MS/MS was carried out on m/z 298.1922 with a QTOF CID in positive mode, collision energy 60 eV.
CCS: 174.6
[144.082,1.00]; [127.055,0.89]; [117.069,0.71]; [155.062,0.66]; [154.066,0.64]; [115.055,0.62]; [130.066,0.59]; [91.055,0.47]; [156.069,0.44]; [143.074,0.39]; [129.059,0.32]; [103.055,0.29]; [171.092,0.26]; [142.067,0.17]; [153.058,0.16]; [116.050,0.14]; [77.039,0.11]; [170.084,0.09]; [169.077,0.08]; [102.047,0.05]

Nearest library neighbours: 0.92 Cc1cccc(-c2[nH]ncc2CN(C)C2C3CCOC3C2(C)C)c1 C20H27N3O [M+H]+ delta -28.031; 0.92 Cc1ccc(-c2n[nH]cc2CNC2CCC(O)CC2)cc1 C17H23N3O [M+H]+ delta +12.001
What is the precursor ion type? [M+H]+
Give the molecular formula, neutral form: C18H23N3O
Which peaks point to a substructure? 77.039 = phenyl
Structural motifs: tertiary amine; benzene ring; pyrazole
Please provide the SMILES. c1ccc(-c2[nH]ncc2CN2CC(C3CCOC3)C2)cc1C
